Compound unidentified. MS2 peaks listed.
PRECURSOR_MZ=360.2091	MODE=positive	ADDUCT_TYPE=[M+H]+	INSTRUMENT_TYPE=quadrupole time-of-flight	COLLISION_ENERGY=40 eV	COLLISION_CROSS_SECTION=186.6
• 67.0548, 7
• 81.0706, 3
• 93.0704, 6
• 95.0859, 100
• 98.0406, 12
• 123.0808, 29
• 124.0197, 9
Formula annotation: C20H26FN3O2. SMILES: CC1CC(NC(=O)C23CCCCC2C3)CCN1C(=O)c1ccncc1F.
